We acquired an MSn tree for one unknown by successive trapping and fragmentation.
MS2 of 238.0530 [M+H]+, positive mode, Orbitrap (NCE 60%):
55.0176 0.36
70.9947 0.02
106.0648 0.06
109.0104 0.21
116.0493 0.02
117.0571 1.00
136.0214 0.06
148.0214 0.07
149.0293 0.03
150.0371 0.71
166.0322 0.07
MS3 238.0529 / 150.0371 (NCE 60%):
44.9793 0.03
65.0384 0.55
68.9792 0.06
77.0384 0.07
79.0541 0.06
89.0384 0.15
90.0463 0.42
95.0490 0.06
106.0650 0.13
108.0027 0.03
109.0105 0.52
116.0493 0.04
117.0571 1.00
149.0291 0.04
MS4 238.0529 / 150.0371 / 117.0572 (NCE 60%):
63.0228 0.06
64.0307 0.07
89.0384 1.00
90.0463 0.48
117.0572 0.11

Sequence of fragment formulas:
C11H12NO3S+, minus C3H4O3 gives C8H8NS+, minus HS gives C8H7N+
Elemental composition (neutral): C11H11NO3S. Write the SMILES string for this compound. O=C(O)CCN1C(=O)CSc2ccccc21.
